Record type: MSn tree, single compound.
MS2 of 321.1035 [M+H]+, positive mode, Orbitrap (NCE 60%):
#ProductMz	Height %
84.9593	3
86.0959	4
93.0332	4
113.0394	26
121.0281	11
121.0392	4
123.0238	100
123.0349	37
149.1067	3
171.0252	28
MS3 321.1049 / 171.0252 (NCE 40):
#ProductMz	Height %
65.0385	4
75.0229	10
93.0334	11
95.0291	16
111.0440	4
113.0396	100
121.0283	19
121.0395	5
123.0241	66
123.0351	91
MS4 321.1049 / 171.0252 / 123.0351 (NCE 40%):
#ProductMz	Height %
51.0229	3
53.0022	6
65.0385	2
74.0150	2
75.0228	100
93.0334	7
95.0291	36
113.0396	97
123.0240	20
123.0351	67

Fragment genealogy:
C16H15F2N2O3+, minus C8H10N2O gives C8H5F2O2+
formula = C16H14F2N2O3
smiles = CC1CN(C(=O)c2ccccc2OC(F)F)c2cccnc2O1
